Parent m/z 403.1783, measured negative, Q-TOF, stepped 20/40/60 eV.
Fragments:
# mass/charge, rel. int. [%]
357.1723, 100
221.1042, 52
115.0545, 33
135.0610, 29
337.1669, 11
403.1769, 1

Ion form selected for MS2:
[M+HCOO]-
Candidate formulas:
C19H31FOS2 (+0.2 ppm), C19H23FN4O2 (-1.1 ppm), C14H24ClFN8 (+1.3 ppm), C18H30O5S (-3.6 ppm), C15H19FN10 (+6.4 ppm); 57 CHNOPSFCl formulas within 10 ppm
Predicted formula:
C19H23FN4O2
Interpreted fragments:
357.1723 C19H22FN4O2-, 337.1669 C19H21N4O2-, 221.1042 C10H13N4O2-, 135.0610 C9H8F-, 115.0545 C9H7-
NEUTRAL_LOSSES:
CH2O2 (formic acid from the adduct) to 357.1723
SMILES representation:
Cn1cnnc1C1CC(O)C(CNC(=O)CC=Cc2ccccc2F)C1
